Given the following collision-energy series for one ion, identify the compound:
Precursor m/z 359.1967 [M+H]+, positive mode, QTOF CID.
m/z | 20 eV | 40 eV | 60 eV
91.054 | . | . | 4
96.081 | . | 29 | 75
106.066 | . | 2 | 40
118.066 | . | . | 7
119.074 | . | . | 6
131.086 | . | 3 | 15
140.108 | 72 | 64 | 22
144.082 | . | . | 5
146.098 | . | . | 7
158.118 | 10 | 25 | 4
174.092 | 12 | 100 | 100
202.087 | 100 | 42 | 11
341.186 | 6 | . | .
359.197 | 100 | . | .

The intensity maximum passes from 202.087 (C12H12NO2+) at low energy to 174.092 (C11H12NO+) at high energy.
Give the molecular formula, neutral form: C20H26N2O4. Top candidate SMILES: O=C(O)CCC1CCCN(C(=O)Cc2ccc(N3CCCC3=O)cc2)C1.
